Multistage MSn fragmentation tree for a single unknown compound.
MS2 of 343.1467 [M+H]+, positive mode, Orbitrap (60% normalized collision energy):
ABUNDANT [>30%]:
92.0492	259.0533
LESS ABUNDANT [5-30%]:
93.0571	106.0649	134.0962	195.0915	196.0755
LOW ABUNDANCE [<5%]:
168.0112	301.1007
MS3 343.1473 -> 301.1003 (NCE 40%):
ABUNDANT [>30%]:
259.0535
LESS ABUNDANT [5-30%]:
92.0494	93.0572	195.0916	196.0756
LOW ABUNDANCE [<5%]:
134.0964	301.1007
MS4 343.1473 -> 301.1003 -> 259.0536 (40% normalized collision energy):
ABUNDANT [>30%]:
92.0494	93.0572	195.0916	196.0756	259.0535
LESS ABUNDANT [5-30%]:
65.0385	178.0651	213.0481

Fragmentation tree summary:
C19H23N2O2S+ -(C3H6)-> C16H17N2O2S+ -(C3H6)-> C13H11N2O2S+
FORMULA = C19H22N2O2S
SMILES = CC(C)c1cccc(C(C)C)c1NC1=NS(=O)(=O)c2ccccc21
